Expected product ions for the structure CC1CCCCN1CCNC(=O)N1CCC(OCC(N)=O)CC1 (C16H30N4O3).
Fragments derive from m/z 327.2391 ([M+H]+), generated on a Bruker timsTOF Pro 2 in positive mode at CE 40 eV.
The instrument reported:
84.0807 380
87.0553 295
88.0393 103
96.0811 999
99.0555 55
100.1125 70
124.0759 110
126.1282 138
141.1027 264
143.1550 24
169.1339 143
187.1448 249
Ion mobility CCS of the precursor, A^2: 183.7
